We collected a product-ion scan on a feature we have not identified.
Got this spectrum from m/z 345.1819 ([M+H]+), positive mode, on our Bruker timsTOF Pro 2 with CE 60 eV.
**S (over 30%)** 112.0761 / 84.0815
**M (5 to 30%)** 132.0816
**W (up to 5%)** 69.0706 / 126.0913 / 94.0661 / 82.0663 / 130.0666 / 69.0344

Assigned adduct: [M+H]+. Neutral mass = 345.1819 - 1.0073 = 344.1746 Da.
Only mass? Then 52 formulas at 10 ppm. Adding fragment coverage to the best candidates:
C16H25FN2O5 -0.4 ppm, 100%
C12H24N8O2S +1.0 ppm, 100%
C19H24N2O4 +3.0 ppm, 100%
C17H21FN6O -4.3 ppm, 100%
C13H25N6O3P +6.0 ppm, 100%
Result: C19H24N2O4 (+3.0 ppm, RDBE 9). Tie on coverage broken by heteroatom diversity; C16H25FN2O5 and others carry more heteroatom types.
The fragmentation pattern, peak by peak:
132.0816 C9H10N+, loss of C10H15NO4
126.0913 C7H12NO+, loss of C12H13NO3
112.0761 C6H10NO+, loss of C13H15NO3
84.0815 C5H10N+, loss of C14H15NO4; tetrahydropyridinium (piperidine type)
69.0706 C5H9+, loss of C14H16N2O4
With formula C19H24N2O4, the structure that explains the spectrum is COC(=O)C1CCN(C(=O)C2CCCN(C(C)=O)C2)c2ccccc21.
